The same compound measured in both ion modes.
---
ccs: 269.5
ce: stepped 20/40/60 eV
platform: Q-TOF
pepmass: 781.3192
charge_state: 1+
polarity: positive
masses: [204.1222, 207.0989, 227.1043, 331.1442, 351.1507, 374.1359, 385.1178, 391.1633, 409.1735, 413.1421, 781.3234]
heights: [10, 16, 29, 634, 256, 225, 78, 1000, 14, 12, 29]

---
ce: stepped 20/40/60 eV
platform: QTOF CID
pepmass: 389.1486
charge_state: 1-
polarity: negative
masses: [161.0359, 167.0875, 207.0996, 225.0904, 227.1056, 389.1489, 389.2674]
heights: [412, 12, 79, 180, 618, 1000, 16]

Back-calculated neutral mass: 390.1560 from 781.3192 as [2M+H]+, 390.1559 from 389.1486 as [M-H]-.
FORMULA: C21H21F3N2O2
FRAGMENTS: from the [2M+H]+ precursor, 391.1633 C21H22F3N2O2+, 374.1359 C21H19F3NO2+, 351.1507 C21H20FN2O2+, 331.1442 C21H19N2O2+
NAME: 3-{1-[3-(trifluoromethyl)phenyl]cyclohexaneamido}benzamide
SMILES: NC(=O)c1cccc(NC(=O)C2(c3cccc(C(F)(F)F)c3)CCCCC2)c1
